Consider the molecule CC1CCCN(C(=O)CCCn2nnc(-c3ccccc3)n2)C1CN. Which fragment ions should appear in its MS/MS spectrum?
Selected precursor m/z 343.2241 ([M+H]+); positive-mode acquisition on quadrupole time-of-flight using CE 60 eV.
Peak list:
**Weak (below 5%)** 96.081	123.092	131.063	142.066	165.139
**Medium (5-30%)** 77.039	98.097	104.050	109.076	110.097	112.113	119.061	130.066	137.108	145.041	151.124	159.093
**Strong (above 30% of base peak)** 105.034	179.156	187.088
CCS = 176.7
